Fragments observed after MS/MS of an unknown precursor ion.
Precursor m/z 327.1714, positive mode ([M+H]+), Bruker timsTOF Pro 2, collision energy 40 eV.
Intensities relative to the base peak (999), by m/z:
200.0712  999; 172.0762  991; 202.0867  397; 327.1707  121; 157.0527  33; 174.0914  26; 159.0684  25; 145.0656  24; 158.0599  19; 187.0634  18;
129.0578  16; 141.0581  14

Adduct [M+H]+ -> M = 327.1714 - 1.0073 = 326.1641 Da
Searched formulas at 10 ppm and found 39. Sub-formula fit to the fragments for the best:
C10H24FN6O3P +3.0 ppm, 99%
C19H22N2O3 +3.3 ppm, 99%
C10H27N6O2PS -3.9 ppm, 97%
C9H20F2N8O3 +4.5 ppm, 97%
Candidate C19H22N2O3 preferred (+3.3 ppm, RDBE 10); candidates such as C10H24FN6O3P achieve the same coverage only with more heteroatom kinds.
Assigned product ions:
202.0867 C12H12NO2+, loss of C7H11NO
200.0712 C12H10NO2+, loss of C7H13NO
172.0762 C11H10NO+, loss of C8H13NO2
157.0527 C10H7NO+, loss of C9H16NO2
Note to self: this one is COc1ccc2cc(C(=O)N3CCC4(CCOC4)C3)c(C)nc2c1, C19H22N2O3.
